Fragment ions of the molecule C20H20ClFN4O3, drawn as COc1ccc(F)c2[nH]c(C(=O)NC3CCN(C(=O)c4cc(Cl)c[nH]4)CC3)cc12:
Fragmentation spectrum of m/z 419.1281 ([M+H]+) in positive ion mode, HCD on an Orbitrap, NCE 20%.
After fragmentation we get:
84.0806 10 C5H10N+
127.0864 13 C6H11N2O+
153.0657 6 C7H9N2O2+
166.0662 8 C9H9FNO+
192.0453 91 C10H7FNO2+
210.0791 8 C10H13ClN3+
211.0632 9 C10H12ClN2O+
254.0688 9 C11H13ClN3O2+
292.1453 100 C15H19FN3O2+
318.1245 25 C16H17FN3O3+
419.1261 3 C20H21ClFN4O3+
